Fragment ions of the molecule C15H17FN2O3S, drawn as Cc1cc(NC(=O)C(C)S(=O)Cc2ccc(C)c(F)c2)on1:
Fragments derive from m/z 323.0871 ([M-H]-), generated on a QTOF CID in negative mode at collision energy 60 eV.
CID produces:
Dominant (> 30 %) at m/z 97.040.
Intermediate (5–30 %) at m/z 96.033 151.048.
Minor (≤ 5 %) at m/z 65.997 109.046 110.023.
